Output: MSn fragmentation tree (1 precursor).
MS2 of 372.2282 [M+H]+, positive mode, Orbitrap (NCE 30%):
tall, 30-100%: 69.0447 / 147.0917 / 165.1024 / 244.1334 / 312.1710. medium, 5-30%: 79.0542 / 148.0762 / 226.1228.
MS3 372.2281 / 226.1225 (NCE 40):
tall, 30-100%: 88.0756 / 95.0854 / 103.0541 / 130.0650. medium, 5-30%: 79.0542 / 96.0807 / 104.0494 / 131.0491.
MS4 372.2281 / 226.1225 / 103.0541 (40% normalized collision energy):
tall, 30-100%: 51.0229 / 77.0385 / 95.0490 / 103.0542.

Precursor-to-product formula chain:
C21H30N3O3+, minus C6H14N2O2 gives C15H16NO+, minus C7H9NO gives C8H7+
Composition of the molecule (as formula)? C21H29N3O3. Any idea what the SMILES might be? CC(C)OCc1ccccc1CC(=O)NC1CC(Cn2cccn2)CC1O.
